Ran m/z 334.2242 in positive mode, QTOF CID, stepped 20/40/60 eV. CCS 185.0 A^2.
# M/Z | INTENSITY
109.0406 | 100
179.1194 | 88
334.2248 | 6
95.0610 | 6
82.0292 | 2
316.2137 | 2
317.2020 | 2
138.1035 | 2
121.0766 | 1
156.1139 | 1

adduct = [M+H]+
precursor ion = C17H28N5O2+
formula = C17H27N5O2
rdbe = 7
smiles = CCC(CC)n1ncc(C(=O)NC(CO)Cc2cnn(C)c2)c1C
